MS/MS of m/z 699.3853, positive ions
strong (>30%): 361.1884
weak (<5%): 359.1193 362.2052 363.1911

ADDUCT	[2M+Na]+
FORMULA	C21H26N2O2
FRAGMENTS	361.1884 C21H26N2NaO2+
INSTRUMENT	Bruker timsTOF Pro 2
COLLISION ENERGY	stepped 20/40/60 eV
CCS	266.6
